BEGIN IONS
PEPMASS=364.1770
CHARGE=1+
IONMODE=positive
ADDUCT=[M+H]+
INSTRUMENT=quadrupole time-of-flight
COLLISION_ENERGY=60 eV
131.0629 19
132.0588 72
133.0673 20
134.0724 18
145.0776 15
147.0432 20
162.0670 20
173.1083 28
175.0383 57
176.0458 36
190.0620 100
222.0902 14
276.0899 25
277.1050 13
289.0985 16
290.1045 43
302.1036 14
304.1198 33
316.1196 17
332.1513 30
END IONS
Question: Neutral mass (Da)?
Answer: 363.1695
Question: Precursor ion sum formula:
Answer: C20H22N5O2+
Question: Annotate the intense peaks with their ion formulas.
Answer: 290.1045 C16H12N5O+; 190.0620 C9H8N3O2+; 176.0458 C8H6N3O2+; 175.0383 C8H5N3O2+; 132.0588 C9H8O+
Question: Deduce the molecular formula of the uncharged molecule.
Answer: C20H21N5O2
Question: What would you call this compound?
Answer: 1-cyclopropyl-4-{4-methoxy-1-methyl-1H-pyrazolo[3,4-b]pyridine-5-carbonyl}-1,2,3,4-tetrahydroquinoxaline
Question: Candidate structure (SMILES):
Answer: COc1c(C(=O)N2CCN(C3CC3)c3ccccc32)cnc2c1cnn2C
